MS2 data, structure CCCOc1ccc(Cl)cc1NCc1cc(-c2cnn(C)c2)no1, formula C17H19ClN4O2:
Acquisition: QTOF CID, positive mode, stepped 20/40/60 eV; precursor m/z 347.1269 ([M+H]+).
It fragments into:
# Dominant (30-100%)
143.014, 185.061
# Intermediate (5-30%)
142.006, 150.067, 347.127
CCS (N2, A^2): 189.3
